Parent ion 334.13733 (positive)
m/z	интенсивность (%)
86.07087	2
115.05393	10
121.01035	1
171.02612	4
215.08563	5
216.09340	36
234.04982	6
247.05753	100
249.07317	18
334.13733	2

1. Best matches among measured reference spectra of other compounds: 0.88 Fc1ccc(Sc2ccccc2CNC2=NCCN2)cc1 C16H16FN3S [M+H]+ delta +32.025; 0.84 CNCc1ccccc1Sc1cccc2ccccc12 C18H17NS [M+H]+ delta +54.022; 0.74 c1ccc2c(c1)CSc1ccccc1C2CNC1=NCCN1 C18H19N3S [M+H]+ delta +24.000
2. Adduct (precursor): [M+H]+
3. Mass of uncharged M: 333.1300
4. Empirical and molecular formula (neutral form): C20H19N3S
5. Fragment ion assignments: 249.07317 C17H13S+; 247.05753 C17H11S+; 234.04982 C16H10S+
6. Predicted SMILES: c1ccc(Sc2cccc3ccccc23)c(CNC2=NCCN2)c1
7. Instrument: Orbitrap ID-X
8. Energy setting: NCE 45
